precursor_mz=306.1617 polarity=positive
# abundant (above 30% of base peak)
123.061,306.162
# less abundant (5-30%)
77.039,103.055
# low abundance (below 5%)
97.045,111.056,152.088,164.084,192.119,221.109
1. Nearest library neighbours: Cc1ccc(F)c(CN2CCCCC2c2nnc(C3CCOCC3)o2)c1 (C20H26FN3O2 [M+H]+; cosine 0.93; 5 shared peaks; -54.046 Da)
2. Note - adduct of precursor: [M+H]+
3. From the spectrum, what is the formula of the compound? C16H20FN3O2
4. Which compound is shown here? (3R,4R)-1-[(2-fluoro-3-methylphenyl)methyl]-4-[(1-methyl-1H-pyrazol-4-yl)oxy]pyrrolidin-3-ol
5. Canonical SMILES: Cc1cccc(CN2CC(O)C(Oc3cnn(C)c3)C2)c1F
6. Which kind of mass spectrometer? Bruker timsTOF Pro 2
7. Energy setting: 20/40/60 eV combined
8. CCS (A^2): 173.7
